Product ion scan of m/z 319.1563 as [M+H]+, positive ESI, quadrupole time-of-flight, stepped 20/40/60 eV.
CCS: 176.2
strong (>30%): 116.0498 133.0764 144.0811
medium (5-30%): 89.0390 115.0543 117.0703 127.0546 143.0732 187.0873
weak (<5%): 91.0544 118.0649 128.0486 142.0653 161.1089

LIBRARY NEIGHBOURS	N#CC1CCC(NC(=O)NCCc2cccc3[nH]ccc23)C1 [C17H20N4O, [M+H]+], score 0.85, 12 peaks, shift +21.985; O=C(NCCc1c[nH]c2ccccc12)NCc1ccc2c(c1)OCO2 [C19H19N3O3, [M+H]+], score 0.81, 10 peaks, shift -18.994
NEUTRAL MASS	318.1481
CANDIDATE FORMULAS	C19H18N4O (+3.0 ppm), C11H22F4N4S (-3.5 ppm), C16H22N4OS (-7.6 ppm), C11H25F2N2O4P (-9.4 ppm), C12H25ClF2N2O3 (-9.9 ppm); 39 CHNOPSFCl formulas within 10 ppm
FORMULA	C19H18N4O
FRAGMENTS	144.0811 C10H10N+; 133.0764 C8H9N2+; 116.0498 C8H6N+
DIAGNOSTIC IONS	91.0544 = benzyl/tropylium
GROUPS	nitrile, urea, benzene ring, indole
SMILES	c1(CCNC(=O)NCc2ccc(C#N)cc2)cccc2[nH]ccc12
